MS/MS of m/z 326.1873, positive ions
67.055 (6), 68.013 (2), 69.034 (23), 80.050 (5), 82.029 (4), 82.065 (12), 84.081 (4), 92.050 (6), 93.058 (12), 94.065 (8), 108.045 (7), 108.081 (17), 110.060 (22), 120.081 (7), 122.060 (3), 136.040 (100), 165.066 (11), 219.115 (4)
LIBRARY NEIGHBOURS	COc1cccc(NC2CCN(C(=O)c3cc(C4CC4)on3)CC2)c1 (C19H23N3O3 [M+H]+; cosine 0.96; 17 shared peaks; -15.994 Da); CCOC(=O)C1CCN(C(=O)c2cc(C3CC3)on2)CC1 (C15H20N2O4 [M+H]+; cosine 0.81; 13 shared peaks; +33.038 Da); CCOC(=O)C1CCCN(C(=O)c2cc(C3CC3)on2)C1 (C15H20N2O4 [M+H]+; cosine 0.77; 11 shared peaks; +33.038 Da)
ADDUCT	[M+H]+
FORMULA	C19H23N3O2
FRAGMENTS	136.040 C7H6NO2+, 110.060 C6H8NO+, 69.034 C4H5O+
SMILES	CN(c1ccccc1)C1CCN(C(=O)c2cc(C3CC3)on2)CC1
INSTRUMENT	Bruker timsTOF Pro 2
COLLISION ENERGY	40 eV
CCS	177.8
